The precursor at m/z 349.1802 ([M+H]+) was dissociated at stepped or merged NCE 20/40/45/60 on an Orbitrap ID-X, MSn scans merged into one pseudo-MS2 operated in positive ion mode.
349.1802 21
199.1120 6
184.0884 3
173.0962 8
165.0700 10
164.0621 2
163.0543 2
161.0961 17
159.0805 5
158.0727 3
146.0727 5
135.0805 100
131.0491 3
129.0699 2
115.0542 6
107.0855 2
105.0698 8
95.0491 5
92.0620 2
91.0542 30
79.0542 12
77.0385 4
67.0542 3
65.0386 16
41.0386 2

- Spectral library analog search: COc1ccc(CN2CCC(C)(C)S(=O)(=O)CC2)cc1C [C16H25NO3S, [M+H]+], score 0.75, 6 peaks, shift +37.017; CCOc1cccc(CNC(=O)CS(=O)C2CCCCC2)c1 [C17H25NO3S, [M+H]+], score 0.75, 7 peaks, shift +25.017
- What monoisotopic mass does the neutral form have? 348.1725
- State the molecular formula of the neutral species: C23H24O3
- What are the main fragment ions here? 161.0961 C11H13O+; 91.0542 C7H7+; 65.0386 C5H5+
- Which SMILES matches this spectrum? Cc1cc(C=C2CCC(=Cc3cc(C)c(O)c(C)c3)C2=O)cc(C)c1O
- Title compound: Pentagamavunon-1
